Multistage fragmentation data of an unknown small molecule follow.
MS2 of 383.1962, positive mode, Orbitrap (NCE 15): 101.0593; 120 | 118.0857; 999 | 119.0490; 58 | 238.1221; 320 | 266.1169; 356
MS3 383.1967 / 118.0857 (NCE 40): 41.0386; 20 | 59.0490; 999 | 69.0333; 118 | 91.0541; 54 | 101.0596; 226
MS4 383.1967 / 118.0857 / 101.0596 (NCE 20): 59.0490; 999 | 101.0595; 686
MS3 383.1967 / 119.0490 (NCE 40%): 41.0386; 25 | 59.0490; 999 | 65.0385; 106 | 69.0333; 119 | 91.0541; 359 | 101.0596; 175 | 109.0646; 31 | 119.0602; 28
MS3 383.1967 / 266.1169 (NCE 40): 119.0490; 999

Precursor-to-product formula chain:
C22H27N2O4+, minus C17H15NO2 gives C5H12NO2+, minus H3N gives C5H9O2+
C22H27N2O4+, minus C14H20N2O3 gives C8H7O+
C22H27N2O4+, minus C5H11NO2 gives C17H16NO2+
1. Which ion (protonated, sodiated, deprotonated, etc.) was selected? [M+H]+
2. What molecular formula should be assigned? C22H26N2O4
3. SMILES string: COC(=O)CCCNC(=O)C(Cc1ccccc1)NC(=O)c1ccc(C)cc1
